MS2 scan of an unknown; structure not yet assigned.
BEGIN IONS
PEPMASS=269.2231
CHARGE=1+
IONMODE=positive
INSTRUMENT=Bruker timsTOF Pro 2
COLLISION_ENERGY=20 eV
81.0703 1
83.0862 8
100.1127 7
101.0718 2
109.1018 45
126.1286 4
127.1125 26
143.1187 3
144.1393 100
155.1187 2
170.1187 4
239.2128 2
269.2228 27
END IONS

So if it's [M+H]+, the molecule itself is 269.2231 - 1.0073 = 268.2158 Da.
We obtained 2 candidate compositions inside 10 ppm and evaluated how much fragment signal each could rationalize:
C15H28N2O2 +2.8 ppm, 100%
C8H25FN8O +8.5 ppm, 52%
m/z 170.1187 cannot arise from C8H25FN8O, but from C15H28N2O2 it is readily C9H16NO2+.
C15H28N2O2 (+2.8 ppm, RDBE 3) gives the best fit to the product ions.
Assigned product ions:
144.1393 C8H18NO+, loss of C7H11NO
127.1125 C8H15O+, loss of C7H14N2O
109.1018 C8H13+, loss of C7H16N2O2
100.1127 C6H14N+, loss of C9H15NO2
83.0862 C6H11+, loss of C9H18N2O2
Observed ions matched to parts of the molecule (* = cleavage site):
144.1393 *NCC1CCOC1C(C)C
127.1125 *CC1CCOC1C(C)C
100.1127 *NC(CC)CC=C
83.0862 *C(CC)CC=C
Result: 3-(hex-5-en-3-yl)-1-{[2-(propan-2-yl)oxolan-3-yl]methyl}urea | C15H28N2O2 | C=CCC(CC)NC(=O)NCC1CCOC1C(C)C
